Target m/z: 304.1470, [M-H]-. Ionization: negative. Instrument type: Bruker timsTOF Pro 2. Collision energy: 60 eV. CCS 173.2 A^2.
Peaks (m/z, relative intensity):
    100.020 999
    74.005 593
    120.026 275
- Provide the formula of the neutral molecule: C16H20FN3O2
- Any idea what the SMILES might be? CC(C)(CN1CCOCC1)NC(=O)c1ccc(F)c(C#N)c1
